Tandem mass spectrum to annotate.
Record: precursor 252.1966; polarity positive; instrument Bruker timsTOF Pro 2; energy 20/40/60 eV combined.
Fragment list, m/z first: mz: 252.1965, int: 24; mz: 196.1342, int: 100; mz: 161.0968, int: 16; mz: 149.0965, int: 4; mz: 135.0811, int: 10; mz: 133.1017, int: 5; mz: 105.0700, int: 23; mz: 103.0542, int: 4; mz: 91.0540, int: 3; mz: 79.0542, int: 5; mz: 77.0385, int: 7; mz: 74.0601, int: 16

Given [M+H]+, one obtains M = 252.1966 - 1.0073 = 251.1893 Da.
Even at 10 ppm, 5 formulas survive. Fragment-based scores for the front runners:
C8H25N7S +0.4 ppm, 52%
C12H26FNO3 -1.4 ppm, 8%
C15H25NO2 +3.2 ppm, 90%
C10H26ClN5 +6.6 ppm, 67%
C8H22FN7O +9.3 ppm, 26%
Taking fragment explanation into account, C15H25NO2 ranks highest (+3.2 ppm; RDBE 4).
Reading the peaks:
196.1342 C11H18NO2+, loss of butene (C4H8)
161.0968 C11H13O+, loss of C4H13NO
135.0811 C9H11O+, loss of C6H15NO
105.0700 C8H9+, loss of C7H17NO2
74.0601 C3H8NO+, loss of C12H18O
The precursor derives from 1-(tert-butylamino)-3-(2,6-dimethylphenoxy)propan-2-ol (C15H25NO2), SMILES Cc1cccc(C)c1OCC(O)CNC(C)(C)C.
